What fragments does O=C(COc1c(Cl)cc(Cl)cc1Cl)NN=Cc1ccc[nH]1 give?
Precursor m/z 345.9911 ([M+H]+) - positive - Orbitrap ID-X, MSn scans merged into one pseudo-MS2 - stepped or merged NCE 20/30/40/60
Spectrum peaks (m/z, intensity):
5-30%: 345.9909 122.0712 109.0634 93.0447 67.0416 41.0261 | above 30% of base peak: 151.0740 120.0443 93.0572 92.0494 92.0368 65.0386
